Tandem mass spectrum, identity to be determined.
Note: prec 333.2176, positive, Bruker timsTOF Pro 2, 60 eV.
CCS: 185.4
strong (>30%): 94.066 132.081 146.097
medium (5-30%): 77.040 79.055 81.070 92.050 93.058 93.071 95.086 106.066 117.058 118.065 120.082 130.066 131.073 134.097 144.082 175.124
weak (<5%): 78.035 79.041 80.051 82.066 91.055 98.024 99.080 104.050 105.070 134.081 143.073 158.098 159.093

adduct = [M+H]+
formula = C19H28N2O3
smiles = C1CN(C(=O)CCC2CCC(C)O2)CCC1(O)Cc1ccncc1
name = 1-{4-hydroxy-4-[(pyridin-4-yl)methyl]piperidin-1-yl}-3-(5-methyloxolan-2-yl)propan-1-one
